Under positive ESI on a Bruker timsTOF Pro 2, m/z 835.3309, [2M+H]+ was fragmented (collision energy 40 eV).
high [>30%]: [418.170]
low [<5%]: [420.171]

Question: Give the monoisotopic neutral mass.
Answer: 417.1623
Question: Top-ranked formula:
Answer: C23H23N5OS
